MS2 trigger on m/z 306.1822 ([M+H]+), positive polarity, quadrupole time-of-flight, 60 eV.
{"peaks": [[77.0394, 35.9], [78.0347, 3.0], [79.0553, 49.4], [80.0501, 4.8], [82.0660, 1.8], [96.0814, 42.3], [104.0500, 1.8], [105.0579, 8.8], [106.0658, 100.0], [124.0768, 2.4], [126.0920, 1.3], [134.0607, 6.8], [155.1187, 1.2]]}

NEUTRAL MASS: 305.1739
FORMULA: C16H23N3O3
FRAGMENTS: 134.0607 C8H8NO+; 106.0658 C7H8N+; 105.0579 C7H7N+; 96.0814 C6H10N+; 80.0501 C5H6N+; 79.0553 C6H7+; 78.0347 C5H4N+; 77.0394 C6H5+
GROUPS: amide, alcohol, piperidine
SMILES: CNC(=O)CC1(O)CCCN(C(=O)c2cc[nH]c2C2CC2)C1
